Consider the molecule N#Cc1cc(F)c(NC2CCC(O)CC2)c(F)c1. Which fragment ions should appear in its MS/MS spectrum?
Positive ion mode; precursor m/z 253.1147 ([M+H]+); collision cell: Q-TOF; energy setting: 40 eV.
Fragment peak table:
176.0373 9
155.0414 100 C7H5F2N2+
135.0349 21 C7H4FN2+
128.0309 39 C6H4F2N+
115.0312 3
108.0248 49 C6H3FN+
81.0710 91 C6H9+
79.0558 27
Collision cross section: 161.8
